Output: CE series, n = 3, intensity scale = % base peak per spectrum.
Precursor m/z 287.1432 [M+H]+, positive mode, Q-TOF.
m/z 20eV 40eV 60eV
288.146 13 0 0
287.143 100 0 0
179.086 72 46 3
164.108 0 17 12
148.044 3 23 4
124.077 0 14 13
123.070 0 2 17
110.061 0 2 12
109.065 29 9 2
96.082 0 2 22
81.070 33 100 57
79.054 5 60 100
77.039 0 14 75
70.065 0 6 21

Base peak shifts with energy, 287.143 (C13H23N2O3S+) first, then 79.054 (C6H7+) at the top of the ramp.
1. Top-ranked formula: C13H22N2O3S
2. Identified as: N-(1-methanesulfonylpyrrolidin-3-yl)-N-methyl-[1,1'-bi(cyclopropane)]-2-carboxamide
3. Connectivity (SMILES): CN(C(=O)C1CC1C1CC1)C1CCN(S(C)(=O)=O)C1
